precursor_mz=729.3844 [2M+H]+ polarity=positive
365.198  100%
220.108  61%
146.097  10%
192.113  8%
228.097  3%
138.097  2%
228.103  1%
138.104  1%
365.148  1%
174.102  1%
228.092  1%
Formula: C21H24N4O2
Fragments: 365.198 C21H25N4O2+; 220.108 C11H14N3O2+; 146.097 C10H12N+
Smiles: Cc1c(C2CC2)n[nH]c1NC(=O)C1CC(=O)N(c2ccc3c(c2)CCC3)C1
Instrument: Bruker timsTOF Pro 2
Collision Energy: stepped 20/40/60 eV
Ccs: 276.6
